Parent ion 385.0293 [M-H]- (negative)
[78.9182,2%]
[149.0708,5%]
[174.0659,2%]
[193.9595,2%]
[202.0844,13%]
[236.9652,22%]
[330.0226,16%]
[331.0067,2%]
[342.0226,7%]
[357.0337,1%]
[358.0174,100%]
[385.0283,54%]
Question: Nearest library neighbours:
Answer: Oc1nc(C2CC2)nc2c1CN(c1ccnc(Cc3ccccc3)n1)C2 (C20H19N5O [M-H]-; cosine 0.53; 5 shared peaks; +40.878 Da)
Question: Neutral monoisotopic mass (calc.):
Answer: 386.0378
Question: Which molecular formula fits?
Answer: C17H15BrN4O2
Question: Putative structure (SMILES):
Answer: O=C(Cn1c2c(c(=O)n3ncnc13)CCCC2)c1ccc(Br)cc1
Question: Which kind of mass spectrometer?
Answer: Orbitrap ID-X
Question: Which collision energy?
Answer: NCE 20%
